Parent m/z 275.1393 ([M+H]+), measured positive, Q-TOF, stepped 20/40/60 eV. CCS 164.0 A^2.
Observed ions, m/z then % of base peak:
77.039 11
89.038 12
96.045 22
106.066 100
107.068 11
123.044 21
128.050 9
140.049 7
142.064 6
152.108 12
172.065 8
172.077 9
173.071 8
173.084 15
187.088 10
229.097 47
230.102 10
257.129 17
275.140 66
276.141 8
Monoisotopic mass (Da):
274.1317
Parent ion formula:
C15H19N2O3+
What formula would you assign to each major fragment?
257.129 C15H17N2O2+; 229.097 C13H13N2O2+; 173.084 C11H11NO+; 152.108 C9H14NO+; 106.066 C7H8N+; 96.045 C5H6NO+; 89.038 C7H5+; 77.039 C6H5+
Write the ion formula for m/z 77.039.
C6H5+
Neutral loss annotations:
H2O (water) to 257.129; C2H6O (ethanol) to 229.097
Telltale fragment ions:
77.039 = phenyl
Composition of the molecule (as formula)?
C15H18N2O3
Compute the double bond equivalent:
8
Can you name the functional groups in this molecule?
amide, benzene ring
Compound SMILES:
n1oc(C)cc1CC(=O)Nc1ccc(COCC)cc1
Record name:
N-[4-(ethoxymethyl)phenyl]-2-(5-methyl-1,2-oxazol-3-yl)acetamide
